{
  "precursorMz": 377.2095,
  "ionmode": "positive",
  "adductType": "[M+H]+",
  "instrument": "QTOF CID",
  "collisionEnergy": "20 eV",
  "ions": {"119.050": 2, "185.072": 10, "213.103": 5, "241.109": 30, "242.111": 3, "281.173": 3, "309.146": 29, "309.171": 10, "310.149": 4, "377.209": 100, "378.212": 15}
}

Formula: C21H24N6O
Precursor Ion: C21H25N6O+
Fragments: 309.171 C18H21N4O+; 309.146 C16H17N6O+; 241.109 C13H13N4O+; 213.103 C13H13N2O+; 185.072 C11H9N2O+
Groups: amide, benzene ring, pyrazole
Smiles: CC1CC(n2nnc3c2CN(C(=O)c2ccc(Cn4cccn4)cc2)CC3)C1
